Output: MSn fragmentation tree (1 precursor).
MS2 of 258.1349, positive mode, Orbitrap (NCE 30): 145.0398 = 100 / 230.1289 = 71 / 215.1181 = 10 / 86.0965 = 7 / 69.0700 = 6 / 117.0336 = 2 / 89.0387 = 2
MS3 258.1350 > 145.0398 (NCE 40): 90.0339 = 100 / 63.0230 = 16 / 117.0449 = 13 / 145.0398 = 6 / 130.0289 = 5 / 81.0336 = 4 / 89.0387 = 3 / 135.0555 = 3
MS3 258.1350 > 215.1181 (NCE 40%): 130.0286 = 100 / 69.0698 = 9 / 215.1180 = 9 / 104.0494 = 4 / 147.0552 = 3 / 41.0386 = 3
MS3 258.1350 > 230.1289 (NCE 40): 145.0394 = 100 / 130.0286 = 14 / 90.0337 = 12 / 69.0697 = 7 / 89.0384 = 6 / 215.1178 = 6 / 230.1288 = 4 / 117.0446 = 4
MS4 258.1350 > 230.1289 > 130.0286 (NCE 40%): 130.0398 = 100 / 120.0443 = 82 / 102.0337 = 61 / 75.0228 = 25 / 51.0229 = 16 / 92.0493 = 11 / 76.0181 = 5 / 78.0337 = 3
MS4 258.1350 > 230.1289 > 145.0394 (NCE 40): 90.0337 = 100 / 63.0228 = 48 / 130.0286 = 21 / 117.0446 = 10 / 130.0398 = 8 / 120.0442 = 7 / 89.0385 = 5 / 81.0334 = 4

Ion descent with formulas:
C13H16N5O+ -(N2)-> C13H16N3O+ -(C5H12N2)-> C8H4NO+
ADDUCT: [M+H]+
FORMULA: C13H15N5O
SMILES: CC1CCCN1C(=O)c1ccc(-c2nn[nH]n2)cc1
